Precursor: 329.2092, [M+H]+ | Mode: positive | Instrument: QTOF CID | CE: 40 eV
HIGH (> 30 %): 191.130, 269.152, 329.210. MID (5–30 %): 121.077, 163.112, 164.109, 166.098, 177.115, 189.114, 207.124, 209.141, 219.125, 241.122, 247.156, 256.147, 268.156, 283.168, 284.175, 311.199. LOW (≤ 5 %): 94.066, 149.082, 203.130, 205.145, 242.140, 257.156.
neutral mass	328.2012
precursor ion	C17H25N6O+
fragments	311.199 C17H23N6+, 283.168 C15H19N6+, 269.152 C14H17N6+, 247.156 C13H19N4O+, 219.125 C11H15N4O+, 191.130 C10H15N4+, 177.115 C9H13N4+, 121.077 C7H9N2+
neutral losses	H2O (water) to 311.199
formula	C17H24N6O
groups	aniline nitrogen, morpholine, pyrrolidine, pyrazole, pyrimidine
smiles	Cn1cc(C2(C)CN(c3cc(N4CCCC4)ncn3)CCO2)cn1
